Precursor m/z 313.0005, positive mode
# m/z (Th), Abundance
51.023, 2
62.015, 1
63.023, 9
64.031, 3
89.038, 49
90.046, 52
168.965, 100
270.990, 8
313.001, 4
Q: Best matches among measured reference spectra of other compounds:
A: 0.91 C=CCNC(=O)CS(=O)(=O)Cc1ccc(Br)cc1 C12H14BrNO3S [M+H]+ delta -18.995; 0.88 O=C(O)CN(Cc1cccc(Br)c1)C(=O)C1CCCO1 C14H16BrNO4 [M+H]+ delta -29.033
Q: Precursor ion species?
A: [M+H]+
Q: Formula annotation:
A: C12H13BrN2OS
Q: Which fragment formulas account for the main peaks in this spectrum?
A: 270.990 C10H12BrN2S+, 168.965 C7H6Br+, 90.046 C7H6+, 89.038 C7H5+
Q: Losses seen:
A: C2H2O (ketene) to 270.990
Q: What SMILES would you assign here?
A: CC(=O)N1CCN=C1SCc1ccc(Br)cc1
Q: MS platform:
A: Orbitrap ID-X, MSn scans merged into one pseudo-MS2
Q: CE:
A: merged NCE 20/30/40/60
